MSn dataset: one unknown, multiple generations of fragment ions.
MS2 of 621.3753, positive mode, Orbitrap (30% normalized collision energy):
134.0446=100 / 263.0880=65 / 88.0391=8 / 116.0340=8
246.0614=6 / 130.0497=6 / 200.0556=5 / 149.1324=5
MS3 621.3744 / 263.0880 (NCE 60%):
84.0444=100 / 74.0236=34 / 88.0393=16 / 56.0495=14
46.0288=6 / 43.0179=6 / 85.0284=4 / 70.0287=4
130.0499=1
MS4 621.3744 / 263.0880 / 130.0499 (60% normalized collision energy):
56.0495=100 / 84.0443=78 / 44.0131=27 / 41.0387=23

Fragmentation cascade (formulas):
C33H53N2O9+, minus C24H38O2 gives C9H15N2O7+, minus C4H7NO4 gives C5H8NO3+
{"adduct": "[M+H]+", "formula": "C33H52N2O9", "name": "GSTO-IN-2", "smiles": "CC(CCC(=O)O)C1CCC2C3CCC4CC(OC(=O)C(CC(=O)O)NC(=O)CCC(N)C(=O)O)CCC4(C)C3CCC12C"}
